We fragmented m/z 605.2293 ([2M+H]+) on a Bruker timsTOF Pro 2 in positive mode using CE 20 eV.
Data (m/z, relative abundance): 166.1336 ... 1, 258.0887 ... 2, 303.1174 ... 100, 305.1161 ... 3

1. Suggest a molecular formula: C13H19FN2O3S
2. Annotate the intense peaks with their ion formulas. 303.1174 C13H20FN2O3S+
